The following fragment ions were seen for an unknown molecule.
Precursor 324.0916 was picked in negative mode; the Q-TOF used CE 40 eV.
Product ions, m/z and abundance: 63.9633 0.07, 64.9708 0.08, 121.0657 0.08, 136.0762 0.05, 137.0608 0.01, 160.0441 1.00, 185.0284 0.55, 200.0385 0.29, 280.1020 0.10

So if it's [M-H]-, the molecule itself is 324.0916 + 1.0073 = 325.0989 Da.
The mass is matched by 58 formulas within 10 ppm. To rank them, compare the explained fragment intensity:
C15H19NO5S +1.5 ppm, 100%
C12H20FNO6S -2.0 ppm, 100%
C13H21F2NO2S2 +2.2 ppm, 100%
C10H20ClN5O3S +4.1 ppm, 100%
Parsimony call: C15H19NO5S (+1.5 ppm, RDBE 7) beats C12H20FNO6S, which covers the fragments equally but needs more heteroatom kinds.
Observed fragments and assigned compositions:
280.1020 C14H18NO3S-, loss of carbon dioxide (CO2)
200.0385 C8H10NO3S-, loss of C7H8O2
185.0284 C8H9O3S-, loss of C7H9NO2
160.0441 C6H10NO2S-, loss of C9H8O3
121.0657 C8H9O-, loss of C7H9NO4S
64.9708 HO2S-, loss of C15H17NO3
63.9633 O2S-, loss of C15H18NO3
Formula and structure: C15H19NO5S; COCc1cc(C(=O)O)cc(S(=O)(=O)N2CC=C(C)CC2)c1
